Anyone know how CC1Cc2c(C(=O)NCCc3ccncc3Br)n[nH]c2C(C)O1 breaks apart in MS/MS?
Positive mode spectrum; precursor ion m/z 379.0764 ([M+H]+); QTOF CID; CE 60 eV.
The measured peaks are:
{183.976, 1.00}|{179.082, 0.29}|{171.976, 0.03}|{135.056, 0.49}|{105.058, 0.18}|{104.051, 0.25}|{79.043, 0.08}|{77.039, 0.03}
Collision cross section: 183.3
